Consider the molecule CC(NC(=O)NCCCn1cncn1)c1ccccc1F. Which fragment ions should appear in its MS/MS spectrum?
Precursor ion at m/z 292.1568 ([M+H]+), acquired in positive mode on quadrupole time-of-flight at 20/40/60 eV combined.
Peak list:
| m/z | rel. int. |
|---|---|
| 292.157 | 59 |
| 223.125 | 747 |
| 170.104 | 152 |
| 153.078 | 559 |
| 140.088 | 64 |
| 127.098 | 192 |
| 123.061 | 999 |
| 110.072 | 759 |
| 103.055 | 624 |
| 101.071 | 697 |
| 82.040 | 42 |
| 77.039 | 219 |
| 73.040 | 70 |
| 70.040 | 51 |
Collision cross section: 163.2
